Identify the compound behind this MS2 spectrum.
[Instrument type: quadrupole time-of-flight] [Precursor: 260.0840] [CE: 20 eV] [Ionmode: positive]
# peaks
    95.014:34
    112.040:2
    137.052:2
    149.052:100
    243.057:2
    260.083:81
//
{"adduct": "[M+H]+", "formula": "C13H10FN3O2", "rdbe": "10", "groups": "amide; benzene ring; furan; imidazole; aryl fluoride", "name": "N-[(5-fluoro-1H-1,3-benzodiazol-2-yl)methyl]furan-3-carboxamide", "smiles": "O=C(NCc1nc2cc(F)ccc2[nH]1)c1ccoc1"}
